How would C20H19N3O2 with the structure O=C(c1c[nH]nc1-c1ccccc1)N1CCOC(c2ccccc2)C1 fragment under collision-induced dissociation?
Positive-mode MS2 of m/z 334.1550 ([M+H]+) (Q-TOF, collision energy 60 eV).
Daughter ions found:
77.0387 52
89.0386 15
91.0545 9
103.0544 8
104.0497 12
105.0690 3
115.0547 32
116.0498 58
118.0651 4
119.0728 5
120.0805 5
128.0524 13
130.0290 11
130.0659 4
142.0603 10
144.0451 100
154.0289 4
169.0754 6
171.0560 96
Collision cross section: 179.9
